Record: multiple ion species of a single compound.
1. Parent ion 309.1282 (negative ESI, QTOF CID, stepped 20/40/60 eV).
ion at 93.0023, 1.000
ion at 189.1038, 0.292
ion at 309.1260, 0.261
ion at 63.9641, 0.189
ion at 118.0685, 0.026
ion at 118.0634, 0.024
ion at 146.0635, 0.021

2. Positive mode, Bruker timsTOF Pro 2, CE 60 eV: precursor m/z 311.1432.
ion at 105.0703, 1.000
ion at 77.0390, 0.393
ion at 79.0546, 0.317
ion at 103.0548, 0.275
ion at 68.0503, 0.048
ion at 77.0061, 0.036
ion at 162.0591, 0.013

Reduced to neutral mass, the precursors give 310.1355 from 309.1282 as [M-H]-; 310.1359 from 311.1432 as [M+H]+.
Formula: C15H22N2O3S
Fragments: from the [M+H]+ precursor, 105.0703 C8H9+; 103.0548 C8H7+; 79.0546 C6H7+; 77.0390 C6H5+; 68.0503 C4H6N+
Smiles: C1C(S(=O)(=O)CC)CN1CC(=O)NCc1cccc(C)c1
